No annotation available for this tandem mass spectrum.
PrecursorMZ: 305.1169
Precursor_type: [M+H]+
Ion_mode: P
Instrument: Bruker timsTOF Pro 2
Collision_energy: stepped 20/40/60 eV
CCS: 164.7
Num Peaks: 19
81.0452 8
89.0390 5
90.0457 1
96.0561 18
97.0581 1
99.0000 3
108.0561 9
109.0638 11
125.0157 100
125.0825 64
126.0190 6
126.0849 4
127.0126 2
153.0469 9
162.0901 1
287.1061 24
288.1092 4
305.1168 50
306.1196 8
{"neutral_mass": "304.1091", "precursor_ion": "C15H18ClN4O+", "fragments": "287.1061 C15H16ClN4+, 125.0825 C5H9N4+, 125.0157 C7H6Cl+", "neutral_losses": "H2O (water) to 287.1061", "diagnostic_ions": "125.0157 = chlorobenzyl", "formula": "C15H17ClN4O", "rdbe": "9", "groups": "amide; benzene ring; pyrimidine; aryl chloride", "smiles": "CC(Cc1ccc(Cl)cc1)C(=O)NCc1nccc(N)n1"}
